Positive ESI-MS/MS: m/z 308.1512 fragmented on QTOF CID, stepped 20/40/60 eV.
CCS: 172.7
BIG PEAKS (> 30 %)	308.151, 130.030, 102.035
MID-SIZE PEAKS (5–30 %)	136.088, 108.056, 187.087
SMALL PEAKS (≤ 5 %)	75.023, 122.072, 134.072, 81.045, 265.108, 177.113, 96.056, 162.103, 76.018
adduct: [M+H]+
neutral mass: 307.1433
precursor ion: C17H18N5O+
fragments: 187.087 C11H11N2O+, 136.088 C7H10N3+, 130.030 C8H4NO+, 122.072 C6H8N3+, 108.056 C5H6N3+, 102.035 C7H4N+, 75.023 C6H3+
formula: C17H17N5O
rdbe: 12
groups: amide, aniline nitrogen, nitrile, benzene ring
smiles: N#Cc1ccc(C(=O)N2CCCN(c3cccnn3)CC2)cc1
name: 4-[4-(pyridazin-3-yl)-1,4-diazepane-1-carbonyl]benzonitrile
